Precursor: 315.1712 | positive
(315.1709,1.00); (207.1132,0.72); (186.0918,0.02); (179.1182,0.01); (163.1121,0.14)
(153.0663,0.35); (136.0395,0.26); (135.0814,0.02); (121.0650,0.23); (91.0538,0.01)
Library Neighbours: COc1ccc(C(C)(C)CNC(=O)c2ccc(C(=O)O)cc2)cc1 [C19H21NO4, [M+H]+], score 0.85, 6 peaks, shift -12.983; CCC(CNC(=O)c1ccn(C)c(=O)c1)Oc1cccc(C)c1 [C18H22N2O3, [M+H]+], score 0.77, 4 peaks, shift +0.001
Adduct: [M+H]+
Neutral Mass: 314.1630
Formula: C18H22N2O3
Precursor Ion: C18H23N2O3+
Fragments: 207.1132 C11H15N2O2+; 153.0663 C7H9N2O2+; 136.0395 C7H6NO2+
Rdbe: 9
Groups: amide; methoxy; benzene ring; pyridine
Smiles: COc1ccccc1C(C)(C)CNC(=O)c1ccn(C)c(=O)c1
Instrument: Bruker timsTOF Pro 2
Collision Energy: 20 eV
Ccs: 175.8
